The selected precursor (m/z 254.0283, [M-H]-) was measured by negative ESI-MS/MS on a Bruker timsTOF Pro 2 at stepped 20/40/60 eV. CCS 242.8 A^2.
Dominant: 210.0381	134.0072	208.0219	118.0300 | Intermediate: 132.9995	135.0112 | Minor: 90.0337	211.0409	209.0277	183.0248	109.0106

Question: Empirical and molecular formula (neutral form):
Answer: C14H9NO2S
Question: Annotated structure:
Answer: c1(C(=O)O)ccccc1Sc1ccccc1C#N
